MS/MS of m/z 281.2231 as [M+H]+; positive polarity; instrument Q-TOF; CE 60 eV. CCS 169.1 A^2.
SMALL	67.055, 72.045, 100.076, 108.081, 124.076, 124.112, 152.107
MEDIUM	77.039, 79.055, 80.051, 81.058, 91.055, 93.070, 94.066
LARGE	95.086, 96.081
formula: C16H28N2O2
smiles: CN(C)C(=O)CC1(O)CCCN(CC2=CCCCC2)C1
name: 2-{1-[(cyclohex-1-en-1-yl)methyl]-3-hydroxypiperidin-3-yl}-N,N-dimethylacetamide
